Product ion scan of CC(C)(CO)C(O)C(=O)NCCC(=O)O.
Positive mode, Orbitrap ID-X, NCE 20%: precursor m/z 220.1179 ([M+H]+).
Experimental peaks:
mz = [43.0177,57.0696,69.0695,72.0440,85.0644,87.0801,90.0546,95.0488,98.0233,103.0750,116.0338,124.0753,142.0859,160.0964,166.0859,174.1122,184.0965,202.1070,220.1177]
intensity = [0.023,0.022,0.032,0.063,0.052,0.022,1.000,0.026,0.039,0.069,0.157,0.066,0.049,0.025,0.027,0.032,0.259,0.323,0.253]
assignment = ["C2H3O+","C4H9+","C5H9+","C3H6NO+","C5H9O+","C5H11O+","C3H8NO2+","C6H7O+","C4H4NO2+","C5H11O2+","C4H6NO3+","C7H10NO+","C7H12NO2+","C7H14NO3+","C9H12NO2+","C8H16NO3+","C9H14NO3+","C9H16NO4+","C9H18NO5+"]
